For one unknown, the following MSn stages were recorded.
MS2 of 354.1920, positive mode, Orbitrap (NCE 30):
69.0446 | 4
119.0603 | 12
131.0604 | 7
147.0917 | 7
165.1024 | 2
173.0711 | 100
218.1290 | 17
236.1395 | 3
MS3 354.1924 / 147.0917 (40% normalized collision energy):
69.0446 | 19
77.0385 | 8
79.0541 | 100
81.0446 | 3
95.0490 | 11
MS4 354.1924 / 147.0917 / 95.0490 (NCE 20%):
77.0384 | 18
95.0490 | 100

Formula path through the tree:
C19H24N5O2+, minus C10H13N3O2 gives C9H11N2+
Adduct: [M+H]+
Formula: C19H23N5O2
Smiles: O=C(CCn1ccc2cccnc21)NC1CC(Cn2cccn2)CC1O
